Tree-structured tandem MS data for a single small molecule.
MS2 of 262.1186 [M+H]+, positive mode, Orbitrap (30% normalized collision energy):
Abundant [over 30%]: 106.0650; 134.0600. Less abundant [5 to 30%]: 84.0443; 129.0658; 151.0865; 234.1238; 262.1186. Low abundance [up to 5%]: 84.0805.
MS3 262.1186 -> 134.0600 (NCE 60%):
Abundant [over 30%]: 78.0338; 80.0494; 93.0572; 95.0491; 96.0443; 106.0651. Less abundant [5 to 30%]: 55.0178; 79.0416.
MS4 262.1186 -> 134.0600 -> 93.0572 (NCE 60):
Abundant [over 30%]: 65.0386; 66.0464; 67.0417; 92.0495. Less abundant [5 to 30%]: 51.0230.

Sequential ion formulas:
C13H16N3O3+ -(C5H8N2O2)-> C8H8NO+ -(C2HO)-> C6H7N+
FORMULA	C13H15N3O3
SMILES	O=C1CCC(NC(=O)CCc2cccnc2)C(=O)N1
